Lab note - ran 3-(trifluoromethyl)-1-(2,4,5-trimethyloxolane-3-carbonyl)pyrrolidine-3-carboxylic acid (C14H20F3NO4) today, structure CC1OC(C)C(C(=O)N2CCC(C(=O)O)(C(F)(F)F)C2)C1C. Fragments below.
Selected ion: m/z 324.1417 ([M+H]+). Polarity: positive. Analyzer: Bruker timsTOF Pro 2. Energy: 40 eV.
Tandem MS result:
-----
> 306.1324 16 C14H19F3NO3+
> 280.1171 9 C12H17F3NO3+
> 277.0924 10 C12H14F3NO3+
> 210.0744 10 C8H11F3NO2+
> 210.0375 24 C7H7F3NO3+
> 184.0585 19 C6H9F3NO2+
> 166.0481 20 C6H7F3NO+
> 146.0418 84
> 138.0534 31 C5H7F3N+
> 118.0471 11 C5H6F2N+
> 97.0654 100 C6H9O+
> 95.0862 30 C7H11+
-----
Ion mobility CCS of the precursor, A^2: 166.7
